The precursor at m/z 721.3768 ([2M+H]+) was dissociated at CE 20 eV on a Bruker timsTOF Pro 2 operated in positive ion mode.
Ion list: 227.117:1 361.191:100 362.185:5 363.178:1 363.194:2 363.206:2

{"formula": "C23H24N2O2", "fragments": "361.191 C23H25N2O2+", "groups": "amide, benzene ring, indole, piperidine", "smiles": "C=CCOc1ccccc1C(=O)N1CCC(c2c[nH]c3ccccc23)CC1"}
